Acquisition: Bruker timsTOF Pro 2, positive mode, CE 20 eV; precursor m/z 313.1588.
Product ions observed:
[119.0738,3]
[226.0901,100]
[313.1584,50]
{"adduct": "[M+H]+", "neutral_mass": "312.1508", "precursor_ion": "C15H25N2O3S+", "formula": "C15H24N2O3S", "rdbe": "5", "smiles": "CCCS(=O)(=O)Nc1cc(CN2CCOCC2)ccc1C"}
